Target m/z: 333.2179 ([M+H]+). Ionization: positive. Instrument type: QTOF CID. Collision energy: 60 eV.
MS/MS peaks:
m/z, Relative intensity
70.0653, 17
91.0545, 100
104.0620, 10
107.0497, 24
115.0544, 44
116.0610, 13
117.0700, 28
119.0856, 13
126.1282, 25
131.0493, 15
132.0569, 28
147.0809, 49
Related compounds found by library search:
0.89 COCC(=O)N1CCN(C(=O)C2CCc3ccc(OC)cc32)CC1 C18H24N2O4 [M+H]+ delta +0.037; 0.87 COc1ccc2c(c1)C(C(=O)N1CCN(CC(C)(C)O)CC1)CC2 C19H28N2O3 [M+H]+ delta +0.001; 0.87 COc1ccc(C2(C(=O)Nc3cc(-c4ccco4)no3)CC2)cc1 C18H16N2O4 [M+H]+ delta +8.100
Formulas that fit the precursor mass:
C16H29FN2O4 (-1.5 ppm), C19H28N2O3 (+1.9 ppm), C12H25FN8O2 (+6.5 ppm), C19H31ClF2 (+7.2 ppm), C16H32N2O3S (-8.2 ppm); 19 CHNOPSFCl formulas within 10 ppm
Neutral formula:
C19H28N2O3
Label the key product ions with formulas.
147.0809 C10H11O+, 115.0544 C9H7+, 91.0545 C7H7+
Are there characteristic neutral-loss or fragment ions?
91.0545 = benzyl/tropylium
What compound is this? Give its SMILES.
COc1cccc2c1CCC2NC(=O)N1CC(C)(C)OC(C)(C)C1
